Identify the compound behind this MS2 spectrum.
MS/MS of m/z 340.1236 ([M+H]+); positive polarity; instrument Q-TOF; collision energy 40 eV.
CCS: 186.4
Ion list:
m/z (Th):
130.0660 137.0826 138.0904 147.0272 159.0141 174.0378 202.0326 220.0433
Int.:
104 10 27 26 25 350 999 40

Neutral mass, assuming [M+H]+: 340.1236 - 1.0073 = 339.1163 Da.
formula_candidates=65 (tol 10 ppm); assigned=C17H17N5OS; error=+2.8 ppm; rdbe=12
How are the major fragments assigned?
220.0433 C9H8N4OS+, loss of C8H10N
202.0326 C11H8NOS+, loss of C6H10N4
174.0378 C10H8NS+, loss of C7H10N4O
Each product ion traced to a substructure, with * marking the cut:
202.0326 *C(=O)c1csc(-c2ccc(C)cc2)n1
174.0378 *c1csc(-c2ccc(C)cc2)n1
Conclusion: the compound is c1cc(C)ccc1-c1nc(C(=O)N2CCn3c(C)nnc3C2)cs1, formula C17H17N5OS.
